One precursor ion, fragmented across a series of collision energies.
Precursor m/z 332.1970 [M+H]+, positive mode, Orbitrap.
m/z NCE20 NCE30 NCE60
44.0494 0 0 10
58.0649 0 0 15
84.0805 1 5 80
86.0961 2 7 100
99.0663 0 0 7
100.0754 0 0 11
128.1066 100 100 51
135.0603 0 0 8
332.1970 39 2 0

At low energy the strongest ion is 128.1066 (C7H14NO+), but at high energy 86.0961 (C5H12N+) outgrows it.
Q: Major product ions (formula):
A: 128.1066 C7H14NO+; 100.0754 C5H10NO+; 86.0961 C5H12N+; 84.0805 C5H10N+; 58.0649 C3H8N+; 44.0494 C2H6N+
Q: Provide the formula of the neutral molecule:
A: C18H25N3O3
Q: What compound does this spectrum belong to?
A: 2-(2-methyl-1,4-oxazepan-4-yl)-N-[2-(2-oxopyrrolidin-1-yl)phenyl]acetamide
Q: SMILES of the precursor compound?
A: CC1CN(CC(=O)Nc2ccccc2N2CCCC2=O)CCCO1
